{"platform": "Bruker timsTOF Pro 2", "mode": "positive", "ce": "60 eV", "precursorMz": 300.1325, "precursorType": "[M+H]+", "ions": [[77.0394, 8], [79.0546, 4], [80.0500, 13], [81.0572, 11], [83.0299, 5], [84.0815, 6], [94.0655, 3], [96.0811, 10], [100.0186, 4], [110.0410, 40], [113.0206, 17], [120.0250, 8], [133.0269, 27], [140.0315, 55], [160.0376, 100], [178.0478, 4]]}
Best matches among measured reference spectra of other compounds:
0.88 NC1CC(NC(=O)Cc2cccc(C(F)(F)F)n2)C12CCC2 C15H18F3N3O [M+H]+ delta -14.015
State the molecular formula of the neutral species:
C14H16F3N3O
Structure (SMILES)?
NC1CC12CC(NC(=O)Cc1cccc(C(F)(F)F)n1)C2
Name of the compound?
N-{1-aminospiro[2.3]hexan-5-yl}-2-[6-(trifluoromethyl)pyridin-2-yl]acetamide
